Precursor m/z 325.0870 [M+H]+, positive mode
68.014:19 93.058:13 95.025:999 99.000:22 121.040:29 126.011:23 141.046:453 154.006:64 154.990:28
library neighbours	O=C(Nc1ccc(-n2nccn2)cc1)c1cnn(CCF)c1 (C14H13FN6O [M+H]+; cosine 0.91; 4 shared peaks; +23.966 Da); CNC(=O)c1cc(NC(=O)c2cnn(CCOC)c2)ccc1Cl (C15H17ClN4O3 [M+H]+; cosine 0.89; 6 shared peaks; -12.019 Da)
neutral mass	324.0789
formula	C14H14ClFN4O2
fragments	154.006 C7H5ClNO+
groups	amide, benzene ring, pyrazole, aryl chloride
smiles	CNC(=O)c1ccc(NC(=O)c2cnn(CCF)c2)cc1Cl
instrument	Bruker timsTOF Pro 2
collision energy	60 eV
ccs	180.7
